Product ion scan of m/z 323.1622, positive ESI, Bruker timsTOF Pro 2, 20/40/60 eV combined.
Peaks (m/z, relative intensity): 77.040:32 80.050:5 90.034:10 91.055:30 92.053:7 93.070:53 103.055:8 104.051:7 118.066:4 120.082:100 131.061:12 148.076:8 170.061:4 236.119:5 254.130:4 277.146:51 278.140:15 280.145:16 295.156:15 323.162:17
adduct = [M+H]+
formula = C17H18N6O
smiles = Cc1nnnn1-c1cccc(NC(=O)c2cccc(C(C)C)n2)c1
